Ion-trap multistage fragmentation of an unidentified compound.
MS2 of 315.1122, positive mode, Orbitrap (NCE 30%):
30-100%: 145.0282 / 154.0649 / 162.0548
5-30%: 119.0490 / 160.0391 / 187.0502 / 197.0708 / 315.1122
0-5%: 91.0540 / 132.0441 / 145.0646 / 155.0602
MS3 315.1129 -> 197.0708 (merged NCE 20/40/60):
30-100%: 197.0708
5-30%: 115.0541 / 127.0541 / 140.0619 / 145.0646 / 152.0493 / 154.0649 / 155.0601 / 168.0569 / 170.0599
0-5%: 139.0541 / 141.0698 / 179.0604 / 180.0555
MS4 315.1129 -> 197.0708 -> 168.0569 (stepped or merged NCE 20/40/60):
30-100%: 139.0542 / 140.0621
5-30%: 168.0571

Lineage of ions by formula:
C20H15N2O2+ -(C8H6O)-> C12H9N2O+ -(HN2)-> C12H8O+
- What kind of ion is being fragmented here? [M+H]+
- Suggest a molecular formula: C20H14N2O2
- Annotated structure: O=C(NN=Cc1cccc2ccccc12)c1cc2ccccc2o1
